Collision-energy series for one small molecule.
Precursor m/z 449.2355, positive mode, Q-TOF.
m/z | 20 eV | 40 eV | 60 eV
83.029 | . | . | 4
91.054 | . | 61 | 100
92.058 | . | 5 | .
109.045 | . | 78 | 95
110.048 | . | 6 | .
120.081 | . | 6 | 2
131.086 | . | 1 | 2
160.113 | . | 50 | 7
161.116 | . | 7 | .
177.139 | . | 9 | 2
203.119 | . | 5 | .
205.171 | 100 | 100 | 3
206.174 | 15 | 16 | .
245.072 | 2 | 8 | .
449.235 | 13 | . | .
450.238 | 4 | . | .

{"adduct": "[M+H]+", "formula": "C26H29FN4O2", "smiles": "CCN(C(=O)Nc1cccn(Cc2ccc(F)cc2)c1=O)C1CCN(Cc2ccccc2)C1"}
